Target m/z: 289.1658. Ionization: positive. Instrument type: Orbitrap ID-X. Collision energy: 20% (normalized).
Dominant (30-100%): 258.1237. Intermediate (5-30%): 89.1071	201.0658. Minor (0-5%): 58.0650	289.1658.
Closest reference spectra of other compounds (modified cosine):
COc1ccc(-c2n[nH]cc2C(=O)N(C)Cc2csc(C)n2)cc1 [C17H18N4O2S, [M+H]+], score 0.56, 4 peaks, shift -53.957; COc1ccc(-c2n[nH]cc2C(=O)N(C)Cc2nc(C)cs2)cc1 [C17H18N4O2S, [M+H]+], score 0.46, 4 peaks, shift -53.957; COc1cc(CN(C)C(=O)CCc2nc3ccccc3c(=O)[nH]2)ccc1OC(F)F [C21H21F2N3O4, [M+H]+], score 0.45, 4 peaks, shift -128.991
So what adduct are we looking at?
[M+H]+
Provide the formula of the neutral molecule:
C15H20N4O2
Top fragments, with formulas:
258.1237 C14H16N3O2+, 201.0658 C11H9N2O2+, 89.1071 C4H13N2+
Observed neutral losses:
CH5N (methylamine) to 258.1237
What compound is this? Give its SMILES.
CNCCN(C)C(=O)c1cn[nH]c1-c1ccc(OC)cc1
